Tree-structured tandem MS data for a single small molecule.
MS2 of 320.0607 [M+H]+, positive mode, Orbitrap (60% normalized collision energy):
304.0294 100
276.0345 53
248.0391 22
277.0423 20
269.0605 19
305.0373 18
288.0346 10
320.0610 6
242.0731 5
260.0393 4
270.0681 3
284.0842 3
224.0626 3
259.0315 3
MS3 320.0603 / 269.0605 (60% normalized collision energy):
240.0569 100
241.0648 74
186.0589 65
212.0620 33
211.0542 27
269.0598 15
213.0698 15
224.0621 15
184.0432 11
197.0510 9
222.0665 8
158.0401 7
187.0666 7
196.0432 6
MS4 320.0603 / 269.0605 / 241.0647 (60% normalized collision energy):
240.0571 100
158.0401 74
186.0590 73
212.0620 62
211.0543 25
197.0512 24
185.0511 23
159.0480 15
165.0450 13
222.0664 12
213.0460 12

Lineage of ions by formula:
C15H12ClFN3O2+, minus CH4Cl gives C14H8FN3O2+, minus CO gives C13H8FN3O+
1. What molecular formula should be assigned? C15H11ClFN3O2
2. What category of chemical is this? Organoheterocyclic compounds > Diazanaphthalenes > Benzodiazines
3. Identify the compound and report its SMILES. COc1cc2ncnc(Nc3ccc(F)c(Cl)c3)c2cc1O
